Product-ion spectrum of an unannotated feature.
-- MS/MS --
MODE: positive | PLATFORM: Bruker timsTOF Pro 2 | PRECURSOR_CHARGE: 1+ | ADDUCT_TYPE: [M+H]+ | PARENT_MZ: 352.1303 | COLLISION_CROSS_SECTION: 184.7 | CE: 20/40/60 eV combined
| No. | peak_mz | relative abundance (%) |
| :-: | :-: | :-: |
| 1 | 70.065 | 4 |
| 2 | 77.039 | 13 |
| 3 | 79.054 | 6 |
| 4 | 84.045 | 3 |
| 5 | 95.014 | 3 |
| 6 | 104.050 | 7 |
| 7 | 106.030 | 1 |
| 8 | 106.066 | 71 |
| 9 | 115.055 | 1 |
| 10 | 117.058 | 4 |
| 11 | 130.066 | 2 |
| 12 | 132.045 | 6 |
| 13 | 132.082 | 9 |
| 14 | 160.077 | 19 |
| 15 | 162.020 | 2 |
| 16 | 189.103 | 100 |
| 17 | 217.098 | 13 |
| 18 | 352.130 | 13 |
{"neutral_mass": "351.1219", "precursor_ion": "C19H18N3O4+", "formula": "C19H17N3O4", "smiles": "N1(c2ccccc2)CCC(N(C)C(=O)c2cc(-c3ccco3)on2)C1=O"}
